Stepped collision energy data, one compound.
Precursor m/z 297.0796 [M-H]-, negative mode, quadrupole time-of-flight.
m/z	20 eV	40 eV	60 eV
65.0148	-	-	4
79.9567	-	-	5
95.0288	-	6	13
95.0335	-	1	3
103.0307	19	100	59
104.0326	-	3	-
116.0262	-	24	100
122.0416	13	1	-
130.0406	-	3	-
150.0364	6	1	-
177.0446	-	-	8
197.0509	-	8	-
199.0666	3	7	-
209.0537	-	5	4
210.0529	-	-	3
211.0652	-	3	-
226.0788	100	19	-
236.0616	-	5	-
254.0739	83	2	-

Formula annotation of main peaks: 254.0739 C14H9FN3O-; 226.0788 C13H9FN3-; 122.0416 C7H5FN-; 103.0307 C6H3N2-; 95.0288 C6H4F-
Neutral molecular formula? C15H11FN4O2
SMILES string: N#Cc1ccc(C(=O)NC(C(N)=O)c2ccc(F)cc2)nc1
